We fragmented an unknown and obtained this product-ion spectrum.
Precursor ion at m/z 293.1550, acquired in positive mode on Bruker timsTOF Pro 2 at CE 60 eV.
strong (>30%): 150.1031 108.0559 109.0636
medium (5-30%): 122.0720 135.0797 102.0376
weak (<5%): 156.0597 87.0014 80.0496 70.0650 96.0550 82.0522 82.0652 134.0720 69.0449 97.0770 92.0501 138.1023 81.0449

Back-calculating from [M+H]+, 293.1550 - 1.0073 yields a neutral mass of 292.1477 Da.
Only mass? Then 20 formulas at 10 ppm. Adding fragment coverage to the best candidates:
C10H21FN6OS -1.5 ppm, 99%
C13H20N6S +2.4 ppm, 99%
C11H22FN4O2P +4.4 ppm, 96%
C10H18F2N6O2 +6.1 ppm, 95%
Fragment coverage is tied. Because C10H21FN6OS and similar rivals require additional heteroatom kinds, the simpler C13H20N6S is chosen (+2.4 ppm; RDBE 7).
Top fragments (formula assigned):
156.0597 C6H10N3S+, loss of C7H11N3
150.1031 C8H12N3+, loss of C5H9N3S
135.0797 C7H9N3+, loss of C6H12N3S
122.0720 C6H8N3+, loss of C7H13N3S
109.0636 C5H7N3+, loss of C8H14N3S
108.0559 C5H6N3+, loss of C8H15N3S
87.0014 C2H3N2S+, loss of C11H18N4
Annotation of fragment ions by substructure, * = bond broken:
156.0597 *CNc1nc(C(C)C)ns1
150.1031 *CCc1nnc2n1CCCC2
135.0797 *Cc1nnc2n1CCCC2
122.0720 *c1nnc2n1CCCC2
The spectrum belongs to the C13H20N6S compound CC(C)c1nsc(NCCc2nnc3n2CCCC3)n1.
